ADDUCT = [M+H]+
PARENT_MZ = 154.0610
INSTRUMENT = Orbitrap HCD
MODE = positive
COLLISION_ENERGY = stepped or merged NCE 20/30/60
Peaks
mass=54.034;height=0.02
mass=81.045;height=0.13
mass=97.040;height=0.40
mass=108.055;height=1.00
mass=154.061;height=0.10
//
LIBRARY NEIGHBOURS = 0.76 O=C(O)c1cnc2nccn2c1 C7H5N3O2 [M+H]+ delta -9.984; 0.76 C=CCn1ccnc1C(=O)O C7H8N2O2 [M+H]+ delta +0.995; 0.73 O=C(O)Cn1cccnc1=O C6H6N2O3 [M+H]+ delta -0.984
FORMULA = C6H7N3O2
FRAGMENTS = 108.055 C5H6N3+; 81.045 C4H5N2+
NEUTRAL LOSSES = CH2O2 (formic acid (or H2O + CO)) to 108.055
SMILES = O=C(O)CNc1ncccn1
